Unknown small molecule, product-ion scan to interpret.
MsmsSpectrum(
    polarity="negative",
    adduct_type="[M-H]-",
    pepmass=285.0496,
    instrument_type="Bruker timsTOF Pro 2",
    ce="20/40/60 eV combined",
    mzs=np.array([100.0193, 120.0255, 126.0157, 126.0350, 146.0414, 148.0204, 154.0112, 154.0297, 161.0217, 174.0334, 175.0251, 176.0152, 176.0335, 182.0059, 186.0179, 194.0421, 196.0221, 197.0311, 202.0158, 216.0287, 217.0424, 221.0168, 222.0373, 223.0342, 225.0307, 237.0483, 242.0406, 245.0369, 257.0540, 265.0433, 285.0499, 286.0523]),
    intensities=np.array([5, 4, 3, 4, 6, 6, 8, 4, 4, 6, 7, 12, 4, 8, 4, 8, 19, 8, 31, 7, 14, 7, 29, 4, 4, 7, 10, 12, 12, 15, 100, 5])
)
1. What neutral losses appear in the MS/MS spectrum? FH (hydrogen fluoride) to 265.0433; CO (carbon monoxide) to 257.0540
2. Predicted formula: C12H9F3N2O3
3. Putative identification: N-[4-hydroxy-3-(trifluoromethyl)phenyl]-2-(1,2-oxazol-3-yl)acetamide
4. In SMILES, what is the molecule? o1ccc(CC(=O)Nc2ccc(O)c(C(F)(F)F)c2)n1
